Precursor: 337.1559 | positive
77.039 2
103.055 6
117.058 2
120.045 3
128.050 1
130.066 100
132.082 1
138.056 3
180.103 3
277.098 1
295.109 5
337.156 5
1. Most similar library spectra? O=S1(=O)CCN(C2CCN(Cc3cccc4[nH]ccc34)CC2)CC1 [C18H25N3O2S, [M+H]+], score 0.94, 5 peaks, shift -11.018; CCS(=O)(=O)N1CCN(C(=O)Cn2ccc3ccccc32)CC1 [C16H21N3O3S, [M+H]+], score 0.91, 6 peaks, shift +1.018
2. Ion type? [M+H]+
3. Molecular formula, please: C20H20N2O3
4. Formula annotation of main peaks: 295.109 C17H15N2O3+; 130.066 C9H8N+; 120.045 C7H6NO+; 103.055 C8H7+
5. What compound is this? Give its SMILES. CCCOC(=O)c1ccc(NC(=O)Cc2c[nH]c3ccccc23)cc1
6. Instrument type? Bruker timsTOF Pro 2
7. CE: stepped 20/40/60 eV
